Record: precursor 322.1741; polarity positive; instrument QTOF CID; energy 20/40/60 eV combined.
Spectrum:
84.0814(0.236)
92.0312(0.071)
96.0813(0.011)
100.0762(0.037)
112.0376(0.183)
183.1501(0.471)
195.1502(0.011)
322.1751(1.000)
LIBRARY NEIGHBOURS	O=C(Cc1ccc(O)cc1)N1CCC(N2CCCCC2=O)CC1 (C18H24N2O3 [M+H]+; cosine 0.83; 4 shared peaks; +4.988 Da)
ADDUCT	[M+H]+
NEUTRAL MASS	321.1664
FORMULA	C14H22F3N3O2
PRECURSOR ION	C14H23F3N3O2+
SMILES	O=C(CNCC(F)(F)F)N1CCCC(N2CCCCC2=O)C1
